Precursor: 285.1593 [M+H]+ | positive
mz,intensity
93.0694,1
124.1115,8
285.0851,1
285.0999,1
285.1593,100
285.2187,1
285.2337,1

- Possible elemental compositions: C7H18F2N8O2 (-0.2 ppm), C17H20N2O2 (-1.6 ppm), C8H22FN6O2P (-2.0 ppm), C12H20F4N2O (+3.0 ppm); 11 CHNOPSFCl formulas within 5 ppm
- Neutral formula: C17H20N2O2
- Major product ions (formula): 124.1115 C8H14N+
- Compound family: Indolecarboxylic acids and derivatives
- Give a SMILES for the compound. CN1C2CCC1CC(OC(=O)c1c[nH]c3ccccc13)C2
- Which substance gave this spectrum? tropisetron
- Instrument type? Orbitrap ID-X
- Which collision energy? NCE 15
